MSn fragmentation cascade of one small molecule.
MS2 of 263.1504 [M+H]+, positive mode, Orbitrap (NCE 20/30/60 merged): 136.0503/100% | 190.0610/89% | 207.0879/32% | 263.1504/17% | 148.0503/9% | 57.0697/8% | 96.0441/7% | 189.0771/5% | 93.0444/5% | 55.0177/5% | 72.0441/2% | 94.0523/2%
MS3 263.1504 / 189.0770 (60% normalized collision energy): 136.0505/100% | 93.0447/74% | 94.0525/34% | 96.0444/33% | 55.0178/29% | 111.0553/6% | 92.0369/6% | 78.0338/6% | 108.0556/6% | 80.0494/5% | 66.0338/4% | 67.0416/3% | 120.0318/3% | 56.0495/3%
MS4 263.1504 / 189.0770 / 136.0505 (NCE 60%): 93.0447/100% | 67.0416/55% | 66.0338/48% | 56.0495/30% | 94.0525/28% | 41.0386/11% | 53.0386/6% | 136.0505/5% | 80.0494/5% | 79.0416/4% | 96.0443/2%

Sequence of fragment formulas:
C13H19N4O2+, minus C4H10O gives C9H9N4O+, minus C3H3N gives C6H6N3O+
Provide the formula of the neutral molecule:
C13H18N4O2
What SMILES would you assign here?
O=c1n(CCC(=O)NC(C)(C)C)nc2ccccn12
